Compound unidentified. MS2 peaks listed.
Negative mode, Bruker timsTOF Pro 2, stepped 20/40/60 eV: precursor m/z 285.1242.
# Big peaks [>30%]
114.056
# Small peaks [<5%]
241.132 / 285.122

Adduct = [M-H-H2O]-
Formula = C16H20N2O4
Smiles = CC1CCC(C(=O)O)CN1C(=O)CNC(=O)c1ccccc1
Name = 6-methyl-1-[2-(phenylformamido)acetyl]piperidine-3-carboxylic acid
